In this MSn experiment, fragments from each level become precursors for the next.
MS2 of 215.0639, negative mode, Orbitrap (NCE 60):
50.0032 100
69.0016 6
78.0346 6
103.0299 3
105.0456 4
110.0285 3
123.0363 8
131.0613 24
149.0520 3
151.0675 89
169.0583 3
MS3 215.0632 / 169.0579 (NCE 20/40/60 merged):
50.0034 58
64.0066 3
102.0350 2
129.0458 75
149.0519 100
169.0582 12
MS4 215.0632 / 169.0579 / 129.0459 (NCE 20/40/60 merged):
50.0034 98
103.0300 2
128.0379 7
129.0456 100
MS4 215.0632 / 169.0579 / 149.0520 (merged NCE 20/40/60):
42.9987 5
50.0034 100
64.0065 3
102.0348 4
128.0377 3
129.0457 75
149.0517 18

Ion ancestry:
C9H9F2N2O2-, minus CH2O2 gives C8H7F2N2-, minus F2H2 gives C8H5N2-
C9H9F2N2O2-, minus CH2O2 gives C8H7F2N2-, minus FH gives C8H6FN2-
- Which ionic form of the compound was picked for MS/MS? [M-H]-
- What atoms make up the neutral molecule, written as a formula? C9H10F2N2O2
- Report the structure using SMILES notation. O=C(O)c1c(C(F)F)nc2n1CCCC2
